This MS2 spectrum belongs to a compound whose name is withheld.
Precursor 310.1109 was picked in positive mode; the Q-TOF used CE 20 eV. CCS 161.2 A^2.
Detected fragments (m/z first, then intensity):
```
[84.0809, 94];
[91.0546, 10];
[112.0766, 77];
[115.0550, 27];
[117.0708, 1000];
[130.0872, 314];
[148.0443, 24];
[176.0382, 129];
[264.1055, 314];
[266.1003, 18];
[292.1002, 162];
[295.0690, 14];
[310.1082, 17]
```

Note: [M+H]+ assumed; M = 310.1109 - 1.0073 = 309.1036 Da.
Taking C15H19NO4S from the 42 candidates at 10 ppm (+0.5 ppm error, RDBE 7).
Top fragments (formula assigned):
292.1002 C15H18NO3S+, loss of water (H2O)
264.1055 C14H18NO2S+, loss of formic acid (or H2O + CO) (CH2O2)
176.0382 C6H10NO3S+, loss of C9H10O
130.0872 C6H12NO2+, loss of C9H8O2S
117.0708 C9H9+, loss of C6H11NO4S
Here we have (3R)-1-(2,3-dihydro-1H-indene-2-sulfonyl)piperidine-3-carboxylic acid, C15H19NO4S, whose SMILES is O=C(O)C1CCCN(S(=O)(=O)C2Cc3ccccc3C2)C1.
